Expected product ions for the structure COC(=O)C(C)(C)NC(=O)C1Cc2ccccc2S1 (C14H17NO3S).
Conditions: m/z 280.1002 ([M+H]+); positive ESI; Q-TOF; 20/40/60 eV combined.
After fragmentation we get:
{"x": [91.055, 118.087, 135.027, 220.080, 248.075, 280.102],
 "intensity": [0.485, 0.158, 1.000, 0.386, 0.054, 0.023]}
CCS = 159.4
